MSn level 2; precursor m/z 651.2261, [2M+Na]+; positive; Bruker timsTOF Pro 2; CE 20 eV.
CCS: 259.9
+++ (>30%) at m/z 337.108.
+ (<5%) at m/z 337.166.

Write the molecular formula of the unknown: C16H15FN4O2
What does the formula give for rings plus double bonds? 11
